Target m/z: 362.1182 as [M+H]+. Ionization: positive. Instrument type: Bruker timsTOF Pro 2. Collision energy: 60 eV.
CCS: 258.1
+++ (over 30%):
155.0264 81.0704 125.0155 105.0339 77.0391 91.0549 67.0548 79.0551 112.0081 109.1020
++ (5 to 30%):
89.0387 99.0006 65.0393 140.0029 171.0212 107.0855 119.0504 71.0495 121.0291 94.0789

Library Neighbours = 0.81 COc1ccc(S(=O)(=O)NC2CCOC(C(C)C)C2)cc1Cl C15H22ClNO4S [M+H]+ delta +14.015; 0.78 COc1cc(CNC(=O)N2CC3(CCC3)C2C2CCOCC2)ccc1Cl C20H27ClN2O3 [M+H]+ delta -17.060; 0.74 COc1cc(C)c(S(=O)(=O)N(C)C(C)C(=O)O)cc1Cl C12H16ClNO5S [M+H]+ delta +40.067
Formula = C16H24ClNO4S
Diagnostic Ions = 125.0155 = chlorobenzyl, 77.0391 = phenyl
Smiles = COc1cc(C)c(S(=O)(=O)NC2CCOC(C(C)C)C2)cc1Cl
Name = 5-chloro-4-methoxy-2-methyl-N-[2-(propan-2-yl)oxan-4-yl]benzene-1-sulfonamide
